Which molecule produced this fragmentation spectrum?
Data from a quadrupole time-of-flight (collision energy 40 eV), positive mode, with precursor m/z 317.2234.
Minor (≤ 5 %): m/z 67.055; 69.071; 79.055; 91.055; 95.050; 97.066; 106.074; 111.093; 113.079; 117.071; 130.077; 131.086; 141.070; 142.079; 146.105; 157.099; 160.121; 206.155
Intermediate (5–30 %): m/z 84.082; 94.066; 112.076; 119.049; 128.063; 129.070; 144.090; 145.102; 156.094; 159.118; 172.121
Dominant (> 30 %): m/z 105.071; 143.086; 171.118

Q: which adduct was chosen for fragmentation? [M+H]+. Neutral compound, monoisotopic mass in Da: 316.2151. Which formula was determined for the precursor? C19H29N2O2+. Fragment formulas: 171.118 C13H15+, 143.086 C11H11+, 105.071 C8H9+. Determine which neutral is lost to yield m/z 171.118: C6H14N2O2. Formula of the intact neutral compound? C19H28N2O2. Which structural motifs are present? amide; primary amine; benzene ring. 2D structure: Cc1ccccc1C1(CNC(=O)C2CCCC2N)CCOCC1. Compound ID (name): 2-amino-N-{[4-(2-methylphenyl)oxan-4-yl]methyl}cyclopentane-1-carboxamide.
